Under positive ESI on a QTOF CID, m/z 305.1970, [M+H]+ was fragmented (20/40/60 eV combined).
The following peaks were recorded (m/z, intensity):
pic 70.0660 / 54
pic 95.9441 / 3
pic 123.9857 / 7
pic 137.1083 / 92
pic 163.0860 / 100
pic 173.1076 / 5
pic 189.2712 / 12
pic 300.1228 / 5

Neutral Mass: 304.1899
Precursor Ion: C16H25N4O2+
Fragments: 163.0860 C9H11N2O+, 137.1083 C8H13N2+, 70.0660 C4H8N+
Diagnostic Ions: 70.0660 = pyrrolinium (proline/pyrrolidine immonium)
Formula: C16H24N4O2
Rdbe: 7
Groups: amide, urea, pyridine, pyrrolidine
Smiles: CCC(=O)N1CCC(NC(=O)Nc2c(C)cc(C)nc2C)C1
